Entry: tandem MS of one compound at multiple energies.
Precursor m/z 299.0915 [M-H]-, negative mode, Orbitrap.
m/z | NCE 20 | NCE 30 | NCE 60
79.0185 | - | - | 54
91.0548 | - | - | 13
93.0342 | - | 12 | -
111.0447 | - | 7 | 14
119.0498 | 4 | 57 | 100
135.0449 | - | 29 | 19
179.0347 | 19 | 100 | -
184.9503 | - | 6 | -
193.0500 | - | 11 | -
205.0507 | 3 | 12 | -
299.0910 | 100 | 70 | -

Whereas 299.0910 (C17H15O5-) is the most intense fragment under gentle conditions, 119.0498 (C8H7O-) prevails under harsh ones.
Which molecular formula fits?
C17H16O5
Compound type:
Phenylpropanoids and polyketides > Flavonoids > Flavans
Structure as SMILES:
Cc1c(O)c(C)c2c(c1O)C(=O)CC(c1ccc(O)cc1)O2
Name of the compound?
Farrerol
